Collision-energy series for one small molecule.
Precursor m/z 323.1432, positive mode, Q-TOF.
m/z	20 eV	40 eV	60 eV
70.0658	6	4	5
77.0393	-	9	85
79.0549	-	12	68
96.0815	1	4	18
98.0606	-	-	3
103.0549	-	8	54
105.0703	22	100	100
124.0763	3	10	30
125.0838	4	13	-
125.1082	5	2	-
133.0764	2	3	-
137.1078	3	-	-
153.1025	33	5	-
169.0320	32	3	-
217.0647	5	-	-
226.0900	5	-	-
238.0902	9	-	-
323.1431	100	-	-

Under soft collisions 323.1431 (C16H23N2O3S+) leads; under hard collisions 105.0703 (C8H9+) leads.
Adduct: [M+H]+
Fragments: 169.0320 C8H9O2S+, 153.1025 C8H13N2O+, 125.0838 C7H11NO+, 124.0763 C7H10NO+, 105.0703 C8H9+, 103.0549 C8H7+, 96.0815 C6H10N+, 79.0549 C6H7+
Formula: C16H22N2O3S
Smiles: C1(=O)C(N(C)S(=O)(=O)c2ccc(C)c(C)c2)CCN1CC=C
